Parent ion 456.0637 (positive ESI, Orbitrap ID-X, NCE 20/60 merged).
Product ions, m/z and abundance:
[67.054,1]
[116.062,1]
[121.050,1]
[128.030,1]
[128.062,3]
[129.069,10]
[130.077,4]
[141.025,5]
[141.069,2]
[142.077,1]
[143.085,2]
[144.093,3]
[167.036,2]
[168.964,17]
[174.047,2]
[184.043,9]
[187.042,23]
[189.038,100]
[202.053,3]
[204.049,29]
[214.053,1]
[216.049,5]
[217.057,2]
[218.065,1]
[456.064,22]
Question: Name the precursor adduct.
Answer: [M+H]+
Question: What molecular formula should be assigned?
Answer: C18H17BrF3N5O
Question: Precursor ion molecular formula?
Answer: C18H18BrF3N5O+
Question: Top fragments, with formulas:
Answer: 204.049 C6H5F3N5+, 189.038 C6H4F3N4+, 168.964 C7H6Br+
Question: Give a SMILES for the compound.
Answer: FC(F)(F)c1nnc2ccc(NCC3(c4cccc(Br)c4)CCOCC3)nn12
